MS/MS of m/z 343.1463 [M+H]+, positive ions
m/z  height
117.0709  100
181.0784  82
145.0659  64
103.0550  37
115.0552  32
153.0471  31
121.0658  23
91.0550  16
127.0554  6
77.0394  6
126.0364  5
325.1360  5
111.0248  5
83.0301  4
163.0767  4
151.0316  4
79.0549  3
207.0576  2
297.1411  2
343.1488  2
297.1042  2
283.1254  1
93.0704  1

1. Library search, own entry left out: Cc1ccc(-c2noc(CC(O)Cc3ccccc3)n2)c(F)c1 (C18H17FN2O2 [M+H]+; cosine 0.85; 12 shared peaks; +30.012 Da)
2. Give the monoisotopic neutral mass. 342.1380
3. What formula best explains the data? C19H19FN2O3
4. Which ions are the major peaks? 181.0784 C9H10FN2O+, 153.0471 C7H6FN2O+, 127.0554 C7H8FO+
5. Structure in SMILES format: CCOc1ccc(-c2noc(CC(O)Cc3ccccc3)n2)cc1F
6. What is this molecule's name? 1-[3-(4-ethoxy-3-fluorophenyl)-1,2,4-oxadiazol-5-yl]-3-phenylpropan-2-ol
7. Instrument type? Bruker timsTOF Pro 2
8. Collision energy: 20/40/60 eV combined
9. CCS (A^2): 179.5
